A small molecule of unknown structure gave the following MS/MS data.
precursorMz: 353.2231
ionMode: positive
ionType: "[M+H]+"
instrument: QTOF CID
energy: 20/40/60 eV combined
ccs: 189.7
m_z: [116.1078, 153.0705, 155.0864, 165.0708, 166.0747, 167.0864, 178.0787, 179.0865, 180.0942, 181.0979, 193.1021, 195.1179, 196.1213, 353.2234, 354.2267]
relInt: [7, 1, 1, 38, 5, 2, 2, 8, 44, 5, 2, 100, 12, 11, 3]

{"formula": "C22H28N2O2", "smiles": "Cc1cccc(C(NC(=O)N2CCCC(CO)C2)c2cccc(C)c2)c1"}
